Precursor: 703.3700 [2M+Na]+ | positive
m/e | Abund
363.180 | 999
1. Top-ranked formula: C19H24N4O2
2. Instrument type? Bruker timsTOF Pro 2
3. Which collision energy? 20 eV
4. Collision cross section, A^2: 265.3
